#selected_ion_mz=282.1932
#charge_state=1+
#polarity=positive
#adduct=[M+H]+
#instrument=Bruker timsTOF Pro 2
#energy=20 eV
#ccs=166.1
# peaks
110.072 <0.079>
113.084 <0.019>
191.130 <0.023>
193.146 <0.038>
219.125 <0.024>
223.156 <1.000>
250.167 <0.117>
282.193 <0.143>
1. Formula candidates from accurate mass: C10H24FN5O3 (-1.4 ppm), C13H23N5O2 (+2.7 ppm), C12H28ClN3O2 (-3.8 ppm), C8H24ClN9 (+5.7 ppm), C10H27N5O2S (-9.3 ppm); 7 CHNOPSFCl formulas within 10 ppm
2. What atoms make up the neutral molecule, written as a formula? C13H23N5O2
3. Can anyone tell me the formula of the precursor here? C13H24N5O2+
4. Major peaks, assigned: 250.167 C12H20N5O+, 223.156 C11H19N4O+, 193.146 C10H17N4+, 110.072 C5H8N3+
5. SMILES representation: CCn1ncc(CN2CCCC2(COC)C(=O)NC)n1
